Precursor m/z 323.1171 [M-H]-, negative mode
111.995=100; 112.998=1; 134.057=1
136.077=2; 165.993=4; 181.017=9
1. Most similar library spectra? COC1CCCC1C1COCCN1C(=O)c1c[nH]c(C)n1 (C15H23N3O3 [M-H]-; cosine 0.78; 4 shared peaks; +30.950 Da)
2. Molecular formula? C16H21ClN2O3
3. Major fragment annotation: 181.017 C8H6ClN2O-, 165.993 C7H3ClN2O-, 111.995 C5H3ClN-
4. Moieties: amide; pyridine; aryl chloride
5. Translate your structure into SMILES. CCOC1CC(NC(=O)c2ccncc2Cl)C12CCOCC2
6. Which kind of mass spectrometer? Bruker timsTOF Pro 2
7. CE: 40 eV
8. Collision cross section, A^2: 177.2
